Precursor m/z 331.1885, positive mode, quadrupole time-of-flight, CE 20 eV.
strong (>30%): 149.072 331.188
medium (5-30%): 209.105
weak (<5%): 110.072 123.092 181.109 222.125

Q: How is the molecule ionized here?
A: [M+H]+
Q: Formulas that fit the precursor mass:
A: C16H22N6O2 (+2.4 ppm), C13H26ClF3N4 (+4.3 ppm), C21H22N4 (-9.8 ppm), C14H21F3N6 (+9.8 ppm); 38 CHNOPSFCl formulas within 10 ppm
Q: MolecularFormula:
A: C16H22N6O2
Q: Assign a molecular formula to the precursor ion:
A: C16H23N6O2+
Q: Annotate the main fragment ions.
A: 209.105 C9H13N4O2+; 149.072 C8H9N2O+; 123.092 C7H11N2+
Q: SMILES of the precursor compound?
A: COC1CC(c2nc(C)n[nH]2)N(C(=O)c2cnn3c2CCCC3)C1
